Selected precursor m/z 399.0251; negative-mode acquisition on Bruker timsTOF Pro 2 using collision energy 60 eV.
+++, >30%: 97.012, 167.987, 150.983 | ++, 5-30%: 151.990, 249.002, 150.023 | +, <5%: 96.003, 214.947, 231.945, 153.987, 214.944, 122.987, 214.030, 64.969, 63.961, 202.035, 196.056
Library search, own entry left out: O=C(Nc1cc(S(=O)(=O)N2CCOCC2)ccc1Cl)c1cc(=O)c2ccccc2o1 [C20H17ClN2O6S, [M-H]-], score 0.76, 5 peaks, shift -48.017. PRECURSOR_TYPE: [M-H]-. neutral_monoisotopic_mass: 400.0318. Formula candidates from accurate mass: C16H17ClN2O4S2 (+1.4 ppm), C17H5ClN10O (-3.1 ppm), C12H16ClF2N4O3PS (-3.4 ppm), C14H13F5N2O2S2 (-3.7 ppm), C20H17O3PS2 (-8.2 ppm); 262 CHNOPSFCl formulas within 10 ppm. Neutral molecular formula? C16H17ClN2O4S2. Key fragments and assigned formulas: 151.990 C7H3ClNO-, 150.023 C4H8NO3S-, 97.012 C5H5S-. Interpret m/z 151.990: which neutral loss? C9H13NO3S2. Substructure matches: amide, sulfonamide, benzene ring, morpholine, thiophene, aryl chloride. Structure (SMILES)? Cc1ccc(C(=O)Nc2ccc(Cl)c(S(=O)(=O)N3CCOCC3)c2)s1.
